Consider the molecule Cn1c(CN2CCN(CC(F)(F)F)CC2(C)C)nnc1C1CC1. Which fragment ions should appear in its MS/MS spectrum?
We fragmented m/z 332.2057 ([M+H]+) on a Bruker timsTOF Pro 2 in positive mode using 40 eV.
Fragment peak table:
- S, > 30 %: 209.126
- M, 5–30 %: 194.103	180.100	178.084	166.080	126.053	84.081
- W, ≤ 5 %: 98.097
